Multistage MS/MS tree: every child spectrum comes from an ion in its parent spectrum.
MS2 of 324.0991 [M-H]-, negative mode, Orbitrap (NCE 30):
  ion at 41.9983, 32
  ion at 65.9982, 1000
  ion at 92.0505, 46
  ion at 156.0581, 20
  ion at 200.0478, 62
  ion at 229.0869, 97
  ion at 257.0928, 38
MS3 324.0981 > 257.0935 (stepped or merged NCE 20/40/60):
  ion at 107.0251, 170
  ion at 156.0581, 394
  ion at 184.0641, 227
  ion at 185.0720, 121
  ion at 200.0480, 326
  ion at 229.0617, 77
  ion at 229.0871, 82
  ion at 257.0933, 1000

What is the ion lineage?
C17H14N3O4- -(C3HNO)-> C14H13N2O3-
{"formula": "C17H15N3O4", "smiles": "CCOC(=O)c1ccc(-c2ccc(C=NNC(=O)CC#N)o2)cc1", "name": "ethyl 4-(5-{(E)-[2-(cyanoacetyl)hydrazinylidene]methyl}furan-2-yl)benzoate"}
